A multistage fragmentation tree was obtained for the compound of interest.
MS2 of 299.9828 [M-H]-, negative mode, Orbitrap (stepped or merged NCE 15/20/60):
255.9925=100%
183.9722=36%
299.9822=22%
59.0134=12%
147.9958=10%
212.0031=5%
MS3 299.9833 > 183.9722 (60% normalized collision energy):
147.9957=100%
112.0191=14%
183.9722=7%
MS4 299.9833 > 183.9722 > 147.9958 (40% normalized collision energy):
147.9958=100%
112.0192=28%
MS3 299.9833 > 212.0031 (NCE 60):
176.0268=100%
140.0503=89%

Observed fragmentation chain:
C12H8Cl2NO4- -(C4H4O4)-> C8H4Cl2N- -(ClH)-> C8H3ClN-
C12H8Cl2NO4- -(C2O4)-> C10H8Cl2N-
Proposed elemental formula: C12H9Cl2NO4. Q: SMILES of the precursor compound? O=C(O)CCc1c(C(=O)O)[nH]c2cc(Cl)cc(Cl)c12.
